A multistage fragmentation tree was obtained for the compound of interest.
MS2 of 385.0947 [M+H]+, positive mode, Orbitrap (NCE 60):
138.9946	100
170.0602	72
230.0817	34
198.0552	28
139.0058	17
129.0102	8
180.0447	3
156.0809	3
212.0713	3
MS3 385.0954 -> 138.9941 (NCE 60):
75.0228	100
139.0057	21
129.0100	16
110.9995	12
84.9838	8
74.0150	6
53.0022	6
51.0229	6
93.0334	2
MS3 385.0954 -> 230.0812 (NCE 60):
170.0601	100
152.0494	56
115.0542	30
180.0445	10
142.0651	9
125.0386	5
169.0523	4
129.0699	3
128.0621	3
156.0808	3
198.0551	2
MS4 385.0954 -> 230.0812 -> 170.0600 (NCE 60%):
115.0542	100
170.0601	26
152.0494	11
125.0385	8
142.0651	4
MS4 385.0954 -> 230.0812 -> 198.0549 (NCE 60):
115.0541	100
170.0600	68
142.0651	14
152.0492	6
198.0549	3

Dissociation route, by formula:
C20H18ClN2O4+ -(C13H14N2O3)-> C7H4ClO+
C20H18ClN2O4+ -(C7H6ClNO)-> C13H12NO3+ -(C2H4O2)-> C11H8NO+
C20H18ClN2O4+ -(C7H6ClNO)-> C13H12NO3+ -(CH4O)-> C12H8NO2+
{"formula": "C20H17ClN2O4", "smiles": "COC(=O)C(Cc1cc(=O)[nH]c2ccccc12)NC(=O)c1ccc(Cl)cc1", "name": "Rebamipide methyl ester"}
